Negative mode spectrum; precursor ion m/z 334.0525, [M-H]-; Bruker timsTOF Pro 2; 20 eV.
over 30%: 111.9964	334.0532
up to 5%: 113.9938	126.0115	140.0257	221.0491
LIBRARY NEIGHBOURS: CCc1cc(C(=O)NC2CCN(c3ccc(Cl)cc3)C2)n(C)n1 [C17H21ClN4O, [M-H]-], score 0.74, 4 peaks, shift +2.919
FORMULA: C16H15Cl2N3O
FRAGMENTS: 221.0491 C11H10ClN2O-; 126.0115 C6H5ClN-; 111.9964 C5H3ClN-
SMILES: O=C(NC1CCN(c2cccc(Cl)c2)C1)c1ccncc1Cl
NAME: 3-chloro-N-[1-(3-chlorophenyl)pyrrolidin-3-yl]pyridine-4-carboxamide
